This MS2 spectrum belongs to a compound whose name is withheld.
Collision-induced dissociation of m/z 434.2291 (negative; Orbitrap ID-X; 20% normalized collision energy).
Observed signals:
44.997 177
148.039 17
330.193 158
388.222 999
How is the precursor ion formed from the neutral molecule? [M+HCOO]-
Monoisotopic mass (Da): 389.2315
Proposed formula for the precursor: C22H32N3O6-
Q: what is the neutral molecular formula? C21H31N3O4
Q: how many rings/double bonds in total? 8
Functional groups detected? amide, methoxy, benzene ring
Enter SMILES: COc1cc(C=NNC(=O)C2CCC(C(C)(C)C)CC2)ccc1OCC(N)=O
